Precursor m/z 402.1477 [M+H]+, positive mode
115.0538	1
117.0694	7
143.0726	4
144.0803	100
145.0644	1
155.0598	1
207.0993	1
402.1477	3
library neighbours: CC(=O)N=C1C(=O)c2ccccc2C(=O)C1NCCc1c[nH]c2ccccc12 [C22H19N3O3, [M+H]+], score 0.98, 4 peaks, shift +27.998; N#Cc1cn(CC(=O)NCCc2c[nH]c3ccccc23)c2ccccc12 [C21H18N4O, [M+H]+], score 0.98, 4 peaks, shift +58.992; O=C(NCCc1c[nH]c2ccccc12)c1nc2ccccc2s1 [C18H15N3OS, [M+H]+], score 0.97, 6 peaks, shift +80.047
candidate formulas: C20H23N3O4S (-1.3 ppm), C11H22F3N9S2 (+3.1 ppm), C11H23F4N3O8 (-4.2 ppm), C15H18F3N7O3 (-4.7 ppm); 71 CHNOPSFCl formulas within 5 ppm
formula: C20H23N3O4S
smiles: CCOc1ccc(NC(C)=O)cc1S(=O)(=O)NCCc1c[nH]c2ccccc12
instrument: Orbitrap ID-X
collision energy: NCE 15/20/60 merged
